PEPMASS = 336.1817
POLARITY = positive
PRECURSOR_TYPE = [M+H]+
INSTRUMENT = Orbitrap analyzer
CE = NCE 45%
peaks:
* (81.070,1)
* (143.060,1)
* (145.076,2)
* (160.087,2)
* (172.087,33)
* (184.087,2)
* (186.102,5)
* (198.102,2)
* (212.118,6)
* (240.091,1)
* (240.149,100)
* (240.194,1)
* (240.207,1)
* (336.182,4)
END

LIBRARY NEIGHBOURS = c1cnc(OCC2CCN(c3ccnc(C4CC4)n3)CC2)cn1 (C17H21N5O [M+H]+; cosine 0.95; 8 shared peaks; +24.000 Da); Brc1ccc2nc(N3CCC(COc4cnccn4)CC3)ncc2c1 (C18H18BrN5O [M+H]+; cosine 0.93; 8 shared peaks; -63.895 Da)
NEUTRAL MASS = 335.1746
FORMULA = C19H21N5O
PRECURSOR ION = C19H22N5O+
SMILES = Cc1nnc(N2CCC(COc3cnccn3)CC2)c2ccccc12
NAME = 1-methyl-4-{4-[(pyrazin-2-yloxy)methyl]piperidin-1-yl}phthalazine
